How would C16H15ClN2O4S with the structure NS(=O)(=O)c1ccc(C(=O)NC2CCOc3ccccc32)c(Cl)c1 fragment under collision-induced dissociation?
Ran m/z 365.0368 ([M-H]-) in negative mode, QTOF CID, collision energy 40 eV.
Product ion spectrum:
126.0119,"100"|120.0457,"95"|265.0989,"51"|90.0353,"50"|301.0766,"36"|189.9741,"25"|118.0297,"24"|237.0668,"19"|146.0598,"17"|93.0354,"17"|365.0370,"13"|132.0332,"7"
Collision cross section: 190.5
